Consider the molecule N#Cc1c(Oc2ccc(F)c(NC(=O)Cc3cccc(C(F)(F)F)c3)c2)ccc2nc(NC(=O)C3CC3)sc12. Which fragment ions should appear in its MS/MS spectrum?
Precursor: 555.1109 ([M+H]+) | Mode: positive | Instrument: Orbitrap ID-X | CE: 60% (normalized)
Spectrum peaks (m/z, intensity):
301.056: 100; 300.049: 3; 284.030: 4; 274.046: 3; 190.007: 3 "C8H4N3OS+"; 167.031: 27 "C9H5F2O+"; 159.042: 93 "C8H6F3+"; 150.025: 17; 69.034: 88 "C4H5O+"
